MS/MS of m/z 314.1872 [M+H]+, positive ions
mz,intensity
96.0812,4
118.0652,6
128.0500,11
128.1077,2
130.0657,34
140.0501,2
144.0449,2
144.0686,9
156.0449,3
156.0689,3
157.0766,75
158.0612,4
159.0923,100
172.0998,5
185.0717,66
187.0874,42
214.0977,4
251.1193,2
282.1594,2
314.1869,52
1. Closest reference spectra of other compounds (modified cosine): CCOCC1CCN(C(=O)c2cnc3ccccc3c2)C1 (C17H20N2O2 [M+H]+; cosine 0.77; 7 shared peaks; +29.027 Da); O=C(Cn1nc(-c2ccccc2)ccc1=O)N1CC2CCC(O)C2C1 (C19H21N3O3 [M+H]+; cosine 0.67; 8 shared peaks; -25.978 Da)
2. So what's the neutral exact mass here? 313.1790
3. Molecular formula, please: C18H23N3O2
4. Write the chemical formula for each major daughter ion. 185.0717 C11H9N2O+; 159.0923 C10H11N2+; 157.0766 C10H9N2+
5. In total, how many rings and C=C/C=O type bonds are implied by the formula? 9
6. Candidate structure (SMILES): CNc1cc(C(=O)N2CCCC(COC)C2)c2ccccc2n1
7. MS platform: Bruker timsTOF Pro 2
8. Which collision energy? 40 eV
9. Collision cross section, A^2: 177.7
